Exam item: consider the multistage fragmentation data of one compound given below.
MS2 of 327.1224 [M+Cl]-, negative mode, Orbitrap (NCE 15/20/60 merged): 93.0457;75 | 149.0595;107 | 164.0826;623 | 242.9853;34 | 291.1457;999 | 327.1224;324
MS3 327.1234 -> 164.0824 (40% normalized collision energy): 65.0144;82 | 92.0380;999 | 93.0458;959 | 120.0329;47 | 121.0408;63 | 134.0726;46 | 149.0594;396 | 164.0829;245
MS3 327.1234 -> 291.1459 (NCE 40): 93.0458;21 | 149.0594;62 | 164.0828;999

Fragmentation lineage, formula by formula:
C14H20ClN4O3- -(C6H10ClNO2)-> C8H10N3O-
C14H20ClN4O3- -(ClH)-> C14H19N4O3-
1. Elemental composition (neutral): C14H20N4O3
2. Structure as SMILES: C1(C)(NC(=O)Nc2ccnc(C(=O)N(C)C)c2)CCOC1
